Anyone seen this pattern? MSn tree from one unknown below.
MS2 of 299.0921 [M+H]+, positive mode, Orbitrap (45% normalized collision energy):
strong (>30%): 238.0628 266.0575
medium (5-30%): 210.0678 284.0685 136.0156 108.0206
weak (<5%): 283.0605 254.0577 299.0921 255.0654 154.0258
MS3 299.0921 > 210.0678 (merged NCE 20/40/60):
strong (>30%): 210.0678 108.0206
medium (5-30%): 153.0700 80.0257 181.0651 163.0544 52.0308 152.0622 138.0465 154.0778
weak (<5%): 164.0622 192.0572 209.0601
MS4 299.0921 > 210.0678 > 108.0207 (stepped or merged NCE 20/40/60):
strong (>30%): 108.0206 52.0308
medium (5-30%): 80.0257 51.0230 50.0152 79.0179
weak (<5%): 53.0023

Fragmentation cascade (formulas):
C17H15O5+ -(C3H5O3)-> C14H10O2+
formula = C17H14O5
smiles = COc1cc2oc(-c3ccccc3)cc(=O)c2c(O)c1OC
name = Mosloflavone
reported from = Muntingia calabura, Mosla soochowensis, among others
